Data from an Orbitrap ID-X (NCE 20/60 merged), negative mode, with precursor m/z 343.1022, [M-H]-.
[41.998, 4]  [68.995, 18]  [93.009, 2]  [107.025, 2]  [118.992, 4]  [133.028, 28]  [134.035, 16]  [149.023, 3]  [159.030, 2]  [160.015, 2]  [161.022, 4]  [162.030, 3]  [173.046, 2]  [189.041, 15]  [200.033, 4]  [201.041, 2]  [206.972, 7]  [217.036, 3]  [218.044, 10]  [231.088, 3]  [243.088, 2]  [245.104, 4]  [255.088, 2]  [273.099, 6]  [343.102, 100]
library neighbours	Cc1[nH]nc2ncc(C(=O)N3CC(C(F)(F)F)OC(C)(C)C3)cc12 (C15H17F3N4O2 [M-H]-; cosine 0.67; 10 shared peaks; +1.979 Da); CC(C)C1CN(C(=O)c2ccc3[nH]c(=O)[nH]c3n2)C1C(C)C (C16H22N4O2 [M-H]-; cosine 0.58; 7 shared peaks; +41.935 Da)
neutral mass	344.1096
formula	C14H15F3N4O3
fragments	273.099 C13H13N4O3-, 189.041 C8H5N4O2-, 134.035 C6H4N3O-, 133.028 C6H4F3-, 68.995 CF3-
smiles	CC1(C)CN(C(=O)c2cnc3[nH]c(=O)[nH]c3c2)CC(C(F)(F)F)O1
